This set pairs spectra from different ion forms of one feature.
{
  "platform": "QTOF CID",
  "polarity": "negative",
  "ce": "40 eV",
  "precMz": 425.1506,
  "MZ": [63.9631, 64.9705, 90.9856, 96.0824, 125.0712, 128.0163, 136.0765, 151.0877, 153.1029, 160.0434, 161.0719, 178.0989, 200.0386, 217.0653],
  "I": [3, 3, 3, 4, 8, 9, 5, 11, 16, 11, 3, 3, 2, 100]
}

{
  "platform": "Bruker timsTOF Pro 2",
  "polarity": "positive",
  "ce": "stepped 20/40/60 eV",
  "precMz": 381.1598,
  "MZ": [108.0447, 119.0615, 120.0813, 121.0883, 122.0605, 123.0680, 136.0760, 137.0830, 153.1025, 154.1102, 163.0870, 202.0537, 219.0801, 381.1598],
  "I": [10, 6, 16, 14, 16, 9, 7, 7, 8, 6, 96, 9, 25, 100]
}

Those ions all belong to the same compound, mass 380.1524 from 425.1506 as [M+HCOO]-, 380.1525 from 381.1598 as [M+H]+.
1. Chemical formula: C17H24N4O4S
2. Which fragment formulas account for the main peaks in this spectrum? from the [M+HCOO]- precursor, 217.0653 C8H13N2O3S-, 160.0434 C6H10NO2S-, 153.1029 C8H13N2O-, 151.0877 C8H11N2O-, 128.0163 C5H6NOS-
3. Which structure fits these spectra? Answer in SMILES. CCc1cnccc1CNC(=O)N1CC2(C1)C(C(=O)NC)CCS2(=O)=O
